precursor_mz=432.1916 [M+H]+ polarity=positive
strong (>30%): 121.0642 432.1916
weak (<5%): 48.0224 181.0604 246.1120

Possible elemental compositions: C25H25N3O4 (-0.4 ppm), C17H35ClNO7P (+0.8 ppm), C21H29F3NO3P (+1.4 ppm), C17H30Cl2F3N5 (+3.0 ppm), C15H26FN9O3S (-4.7 ppm); 71 CHNOPSFCl formulas within 5 ppm
Empirical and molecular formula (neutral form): C25H25N3O4
Which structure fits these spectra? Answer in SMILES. COc1cccc(COc2cn(C)c(C(=O)NCCc3c[nH]c4ccccc34)cc2=O)c1
Which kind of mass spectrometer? Orbitrap ID-X
Which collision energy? NCE 20%
